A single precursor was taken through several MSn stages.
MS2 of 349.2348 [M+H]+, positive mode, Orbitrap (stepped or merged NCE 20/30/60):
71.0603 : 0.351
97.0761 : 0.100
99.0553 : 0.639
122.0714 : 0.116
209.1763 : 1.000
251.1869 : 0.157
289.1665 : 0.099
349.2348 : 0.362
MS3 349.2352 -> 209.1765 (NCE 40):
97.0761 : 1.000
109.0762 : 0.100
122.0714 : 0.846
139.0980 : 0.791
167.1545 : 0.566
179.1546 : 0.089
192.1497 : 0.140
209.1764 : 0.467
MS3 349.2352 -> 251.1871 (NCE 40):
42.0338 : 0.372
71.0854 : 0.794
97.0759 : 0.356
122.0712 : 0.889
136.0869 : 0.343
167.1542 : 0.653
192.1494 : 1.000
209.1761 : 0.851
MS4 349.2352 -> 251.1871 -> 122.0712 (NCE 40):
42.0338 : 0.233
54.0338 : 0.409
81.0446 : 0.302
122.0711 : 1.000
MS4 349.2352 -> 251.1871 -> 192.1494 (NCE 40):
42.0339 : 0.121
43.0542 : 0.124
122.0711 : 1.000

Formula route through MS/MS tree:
C17H29N6O2+ -(C6H8N2O2)-> C11H21N4+
C17H29N6O2+ -(C4H6N2O)-> C13H23N4O+ -(C7H15NO)-> C6H8N3+
C17H29N6O2+ -(C4H6N2O)-> C13H23N4O+ -(C2H5NO)-> C11H18N3+
FORMULA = C17H28N6O2
SMILES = O=C1NCCNC1CC(=O)NN=Cc1c(C)nn(CCCCC)c1C
